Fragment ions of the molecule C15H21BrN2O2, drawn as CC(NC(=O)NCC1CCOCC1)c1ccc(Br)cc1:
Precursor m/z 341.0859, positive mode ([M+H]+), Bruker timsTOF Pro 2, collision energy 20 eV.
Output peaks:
<mz>99.081 116.108 142.088 159.113 182.980 341.085</mz>
<intensity>84 100 8 28 36 7</intensity>
<ann>"C6H11O+" "C6H14NO+" "C7H12NO2+" "C7H15N2O2+" "C8H8Br+" "C15H22BrN2O2+"</ann>
